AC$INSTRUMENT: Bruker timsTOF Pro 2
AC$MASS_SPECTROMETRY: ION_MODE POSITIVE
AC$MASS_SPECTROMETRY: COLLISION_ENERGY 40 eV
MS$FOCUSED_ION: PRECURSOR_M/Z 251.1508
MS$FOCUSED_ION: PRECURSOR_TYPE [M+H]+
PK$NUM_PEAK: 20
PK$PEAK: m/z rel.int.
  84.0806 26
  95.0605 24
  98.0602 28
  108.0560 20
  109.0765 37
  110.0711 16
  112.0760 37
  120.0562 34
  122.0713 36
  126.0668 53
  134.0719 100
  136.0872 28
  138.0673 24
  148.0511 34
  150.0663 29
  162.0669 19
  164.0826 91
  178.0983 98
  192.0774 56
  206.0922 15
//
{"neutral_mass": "250.1430", "precursor_ion": "C12H19N4O2+", "fragments": "178.0983 C9H12N3O+, 164.0826 C8H10N3O+, 134.0719 C7H8N3+", "formula": "C12H18N4O2", "rdbe": "6", "groups": "lactam, aniline nitrogen", "smiles": "n1cc(NC2CCC(=O)N(C)C2)nc(OCC)c1"}
